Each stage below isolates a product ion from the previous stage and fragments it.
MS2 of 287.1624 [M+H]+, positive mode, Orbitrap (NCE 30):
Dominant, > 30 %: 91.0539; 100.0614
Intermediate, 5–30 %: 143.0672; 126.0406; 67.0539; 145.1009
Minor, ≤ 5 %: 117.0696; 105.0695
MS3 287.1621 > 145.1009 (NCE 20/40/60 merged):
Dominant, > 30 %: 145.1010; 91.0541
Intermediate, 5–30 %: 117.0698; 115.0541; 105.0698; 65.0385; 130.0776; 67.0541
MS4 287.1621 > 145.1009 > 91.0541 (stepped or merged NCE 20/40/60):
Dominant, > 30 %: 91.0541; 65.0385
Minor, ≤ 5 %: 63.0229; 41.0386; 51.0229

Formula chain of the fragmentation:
C14H19N6O+ -(C3H6N6O)-> C11H13+ -(C4H6)-> C7H7+
Q: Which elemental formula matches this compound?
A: C14H18N6O
Q: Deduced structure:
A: Cn1nnc(NC(=O)NCC2CC(c3ccccc3)C2)n1
